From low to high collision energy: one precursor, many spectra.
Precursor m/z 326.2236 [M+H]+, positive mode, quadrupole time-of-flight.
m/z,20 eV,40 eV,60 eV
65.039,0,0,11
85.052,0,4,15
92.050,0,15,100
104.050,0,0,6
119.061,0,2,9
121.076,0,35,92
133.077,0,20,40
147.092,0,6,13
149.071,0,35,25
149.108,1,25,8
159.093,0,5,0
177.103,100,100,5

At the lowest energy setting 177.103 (C10H13N2O+) is the base peak; at the highest, 92.050 (C6H6N+) is.
FRAGMENTS: 177.103 C10H13N2O+; 149.108 C9H13N2+; 149.071 C8H9N2O+; 147.092 C9H11N2+; 133.077 C8H9N2+; 121.076 C7H9N2+; 92.050 C6H6N+; 85.052 C4H7NO+
FORMULA: C20H27N3O
SMILES: Cc1ccccc1CC(C)NCc1cccnc1N1CCOCC1
NAME: [1-(2-methylphenyl)propan-2-yl]({[2-(morpholin-4-yl)pyridin-3-yl]methyl})amine
